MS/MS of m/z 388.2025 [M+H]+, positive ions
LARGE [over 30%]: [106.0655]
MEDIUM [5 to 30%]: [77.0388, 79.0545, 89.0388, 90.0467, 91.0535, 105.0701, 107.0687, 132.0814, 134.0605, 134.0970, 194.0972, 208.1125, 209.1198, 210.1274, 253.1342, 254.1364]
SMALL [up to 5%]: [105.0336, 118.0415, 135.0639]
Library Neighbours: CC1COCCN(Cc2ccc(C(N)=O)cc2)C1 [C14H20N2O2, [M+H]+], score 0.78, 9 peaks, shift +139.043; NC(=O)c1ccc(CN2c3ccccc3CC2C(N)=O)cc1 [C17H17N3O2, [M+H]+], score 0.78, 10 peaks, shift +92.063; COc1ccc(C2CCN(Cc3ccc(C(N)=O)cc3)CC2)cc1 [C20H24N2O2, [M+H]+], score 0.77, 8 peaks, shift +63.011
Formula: C24H25N3O2
Diagnostic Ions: 77.0388 = phenyl
Smiles: Cc1cc(C)cc(N(Cc2ccc(C(N)=O)cc2)Cc2ccc(C(N)=O)cc2)c1
Instrument: Bruker timsTOF Pro 2
Collision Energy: 60 eV
Ccs: 203.2
